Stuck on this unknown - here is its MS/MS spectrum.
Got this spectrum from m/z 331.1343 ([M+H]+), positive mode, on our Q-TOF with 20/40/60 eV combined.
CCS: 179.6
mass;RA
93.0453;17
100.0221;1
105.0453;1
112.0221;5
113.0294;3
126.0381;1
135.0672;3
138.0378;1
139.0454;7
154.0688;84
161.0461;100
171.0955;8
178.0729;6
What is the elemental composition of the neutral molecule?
C15H18N6OS
Propose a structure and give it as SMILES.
CCC(C)(NC(=O)Nc1nnc2ccccn12)c1nc(C)cs1
Chemical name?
1-[2-(4-methyl-1,3-thiazol-2-yl)butan-2-yl]-3-{[1,2,4]triazolo[4,3-a]pyridin-3-yl}urea
